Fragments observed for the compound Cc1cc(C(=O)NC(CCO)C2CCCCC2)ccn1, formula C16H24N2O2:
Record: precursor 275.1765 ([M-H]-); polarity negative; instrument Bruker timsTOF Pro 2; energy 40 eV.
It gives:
strong (>30%): 92.0505 [C6H6N-] 135.0558 [C7H7N2O-] 138.0928 [C8H12NO-]
medium (5-30%): 275.1799
weak (<5%): 148.0753 [C9H10NO-] 161.0706 [C9H9N2O-]
